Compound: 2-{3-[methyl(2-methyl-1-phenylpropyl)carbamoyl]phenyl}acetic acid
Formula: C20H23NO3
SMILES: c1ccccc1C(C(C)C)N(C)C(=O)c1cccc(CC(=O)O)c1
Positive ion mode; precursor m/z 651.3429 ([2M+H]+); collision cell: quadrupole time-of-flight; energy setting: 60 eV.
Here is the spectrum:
#peak_mz;rel. int.;assignment
91.054;999;C7H7+
133.102;597;C10H13+
194.081;584;C10H12NO3+
148.075;267;C9H10NO+
105.071;98;C8H9+
176.072;41;C10H10NO2+
163.037;30;
